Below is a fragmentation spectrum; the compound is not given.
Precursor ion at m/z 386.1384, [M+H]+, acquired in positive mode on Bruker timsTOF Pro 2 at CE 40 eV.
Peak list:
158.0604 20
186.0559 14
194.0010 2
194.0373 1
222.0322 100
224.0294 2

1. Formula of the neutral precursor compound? C19H20ClN5O2
2. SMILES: O=C(c1ccc(Cl)c(N2CCCC2=O)c1)N1CCN(c2cnccn2)CC1
